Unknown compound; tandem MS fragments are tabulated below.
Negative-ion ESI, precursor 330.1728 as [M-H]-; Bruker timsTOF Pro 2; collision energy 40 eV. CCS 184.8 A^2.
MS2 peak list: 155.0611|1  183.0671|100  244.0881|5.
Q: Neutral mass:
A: 331.1797
Q: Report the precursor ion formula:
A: C20H20N5-
Q: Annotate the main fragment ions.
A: 183.0671 C10H7N4-
Q: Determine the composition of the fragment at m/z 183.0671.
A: C10H7N4-
Q: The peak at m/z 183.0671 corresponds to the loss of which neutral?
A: C10H13N
Q: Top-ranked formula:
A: C20H21N5
Q: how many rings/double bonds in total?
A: 13
Q: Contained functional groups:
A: benzene ring
Q: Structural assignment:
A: CCCC(Nc1nn2c(C)nnc2c2ccccc12)c1ccccc1
